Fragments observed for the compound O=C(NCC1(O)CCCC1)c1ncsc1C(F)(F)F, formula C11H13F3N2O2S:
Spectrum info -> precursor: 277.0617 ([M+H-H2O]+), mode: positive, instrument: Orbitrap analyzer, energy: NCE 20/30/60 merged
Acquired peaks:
Large (over 30%): 81.070; 196.999; 197.983; 79.054. Medium (5 to 30%): 176.993; 151.978; 277.062; 53.039. Small (up to 5%): 208.999; 41.039.
